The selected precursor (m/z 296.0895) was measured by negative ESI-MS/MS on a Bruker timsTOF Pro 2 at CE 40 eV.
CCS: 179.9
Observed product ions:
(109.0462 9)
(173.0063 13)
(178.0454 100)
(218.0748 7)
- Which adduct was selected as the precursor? [M-H]-
- What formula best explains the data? C13H19N3OS2
- Which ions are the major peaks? 218.0748 C11H12N3S-; 178.0454 C8H8N3S-
- Groups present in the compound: alcohol, thioether, thiophene, pyrimidine
- Exam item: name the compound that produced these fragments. 3-({2,5-dimethylthieno[2,3-d]pyrimidin-4-yl}amino)-4-(methylsulfanyl)butan-1-ol
- Translate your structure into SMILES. CSCC(CCO)Nc1nc(C)nc2scc(C)c12
